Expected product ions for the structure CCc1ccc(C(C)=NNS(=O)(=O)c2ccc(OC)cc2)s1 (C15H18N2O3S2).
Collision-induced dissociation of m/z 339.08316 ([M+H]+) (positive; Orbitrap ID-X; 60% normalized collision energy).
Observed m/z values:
Peak: 93.05712, Intensity: 5
Peak: 99.02613, Intensity: 7 <C5H7S+>
Peak: 112.02136, Intensity: 2 <C5H6NS+>
Peak: 126.03709, Intensity: 11 <C6H8NS+>
Peak: 133.07592, Intensity: 3
Peak: 137.04192, Intensity: 20 <C8H9S+>
Peak: 139.03235, Intensity: 2 <C6H7N2S+>
Peak: 140.05280, Intensity: 4 <C7H10NS+>
Peak: 152.04026, Intensity: 2 <C7H8N2S+>
Peak: 153.04801, Intensity: 7 <C7H9N2S+>
Peak: 155.01593, Intensity: 3 <C7H7O2S+>
Peak: 167.06376, Intensity: 100 <C8H11N2S+>
